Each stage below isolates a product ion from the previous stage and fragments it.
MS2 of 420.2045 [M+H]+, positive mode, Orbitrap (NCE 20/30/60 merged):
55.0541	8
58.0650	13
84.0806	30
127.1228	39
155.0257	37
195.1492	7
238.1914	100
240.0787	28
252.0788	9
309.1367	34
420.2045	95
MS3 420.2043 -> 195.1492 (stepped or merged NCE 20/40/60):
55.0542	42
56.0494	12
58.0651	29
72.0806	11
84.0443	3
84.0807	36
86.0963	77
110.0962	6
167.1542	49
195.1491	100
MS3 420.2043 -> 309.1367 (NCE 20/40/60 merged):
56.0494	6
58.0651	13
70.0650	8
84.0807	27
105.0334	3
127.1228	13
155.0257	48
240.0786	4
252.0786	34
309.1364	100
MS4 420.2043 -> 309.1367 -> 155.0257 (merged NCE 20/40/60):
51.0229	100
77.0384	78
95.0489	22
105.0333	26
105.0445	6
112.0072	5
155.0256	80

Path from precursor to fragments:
C22H31ClN3O3+ -(C11H12ClNO2)-> C11H19N2O+
C22H31ClN3O3+ -(C6H9NO)-> C16H22ClN2O2+ -(C8H14N2O)-> C8H8ClO+
{"formula": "C22H30ClN3O3", "smiles": "C(C1CC1)N1CCC(N2CCCN(C(=O)Cc3ccc(OC)c(Cl)c3)CC2)C1=O", "name": "3-{4-[2-(3-CHLORO-4-METHOXYPHENYL)ACETYL]-1,4-DIAZEPAN-1-YL}-1-(CYCLOPROPYLMETHYL)PYRROLIDIN-2-ONE"}
